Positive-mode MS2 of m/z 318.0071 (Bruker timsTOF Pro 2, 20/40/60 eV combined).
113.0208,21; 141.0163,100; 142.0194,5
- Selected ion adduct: [M+H]+
- Chemical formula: C12H9F2NO3S2
- Main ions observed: 113.0208 C6H3F2+
- What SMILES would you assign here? c1cc(S(C)(=O)=O)c(NC(=O)c2ccc(F)cc2F)s1
